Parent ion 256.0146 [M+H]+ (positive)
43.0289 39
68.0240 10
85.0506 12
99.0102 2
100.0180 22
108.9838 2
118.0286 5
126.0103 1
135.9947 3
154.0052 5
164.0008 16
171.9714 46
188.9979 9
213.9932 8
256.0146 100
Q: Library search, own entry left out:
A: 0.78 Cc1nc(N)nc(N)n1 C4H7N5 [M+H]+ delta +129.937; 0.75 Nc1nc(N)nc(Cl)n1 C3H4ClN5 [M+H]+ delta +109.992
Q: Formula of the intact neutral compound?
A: C9H7Cl2N5
Q: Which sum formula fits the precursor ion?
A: C9H8Cl2N5+
Q: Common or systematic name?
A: Irsogladine
Q: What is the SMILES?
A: Nc1nc(N)nc(-c2cc(Cl)ccc2Cl)n1
Q: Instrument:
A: Orbitrap ID-X, MSn scans merged into one pseudo-MS2
Q: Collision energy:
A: stepped or merged NCE 20/40/45/60
